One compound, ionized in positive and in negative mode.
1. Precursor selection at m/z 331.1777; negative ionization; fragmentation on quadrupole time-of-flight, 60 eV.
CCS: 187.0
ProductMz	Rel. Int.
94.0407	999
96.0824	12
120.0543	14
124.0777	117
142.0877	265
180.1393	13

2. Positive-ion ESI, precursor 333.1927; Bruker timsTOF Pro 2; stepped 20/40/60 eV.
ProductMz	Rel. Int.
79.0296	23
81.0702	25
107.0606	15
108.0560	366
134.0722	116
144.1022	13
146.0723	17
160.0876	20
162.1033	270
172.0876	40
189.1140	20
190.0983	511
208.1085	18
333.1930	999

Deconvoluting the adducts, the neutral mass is 332.1850 from 331.1777 as [M-H]-, 332.1854 from 333.1927 as [M+H]+.
1. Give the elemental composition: C17H24N4O3
2. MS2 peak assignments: from the [M+H]+ precursor, 190.0983 C10H12N3O+, 172.0876 C10H10N3+, 162.1033 C9H12N3+, 134.0722 C7H8N3+, 108.0560 C5H6N3+
3. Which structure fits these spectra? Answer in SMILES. O=C(O)C1CCCC(NC(=O)C2CCN(c3cnccn3)CC2)C1
